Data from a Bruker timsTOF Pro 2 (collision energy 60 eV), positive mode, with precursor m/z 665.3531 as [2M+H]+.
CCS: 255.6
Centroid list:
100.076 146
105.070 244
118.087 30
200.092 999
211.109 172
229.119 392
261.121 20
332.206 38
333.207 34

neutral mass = 332.1736
formula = C18H24N2O4
fragments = 229.119 C10H17N2O4+; 200.092 C9H14NO4+; 105.070 C8H9+
smiles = CC(c1ccccc1)N1CC(C(=O)N2CC(O)CC2CO)CC1=O
